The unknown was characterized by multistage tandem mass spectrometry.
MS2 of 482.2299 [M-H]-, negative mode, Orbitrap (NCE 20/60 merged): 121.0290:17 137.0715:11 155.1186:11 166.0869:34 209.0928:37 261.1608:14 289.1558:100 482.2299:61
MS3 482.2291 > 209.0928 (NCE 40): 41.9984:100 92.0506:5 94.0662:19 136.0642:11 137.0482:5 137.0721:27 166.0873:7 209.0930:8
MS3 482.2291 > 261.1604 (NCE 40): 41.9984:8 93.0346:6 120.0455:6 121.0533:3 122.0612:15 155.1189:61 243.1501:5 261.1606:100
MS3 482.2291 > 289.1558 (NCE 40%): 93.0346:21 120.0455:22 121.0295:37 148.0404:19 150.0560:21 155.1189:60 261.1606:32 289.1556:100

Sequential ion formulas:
C26H32N3O6- -(C16H19NO3)-> C10H13N2O3-
C26H32N3O6- -(C11H11NO4)-> C15H21N2O2-
C26H32N3O6- -(C10H11NO3)-> C16H21N2O3-
FORMULA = C26H33N3O6
SMILES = CCOC(=O)c1c(C)[nH]c(C(=O)N2CCC(C(C)C(=O)NCc3ccc4c(c3)OCO4)CC2)c1C
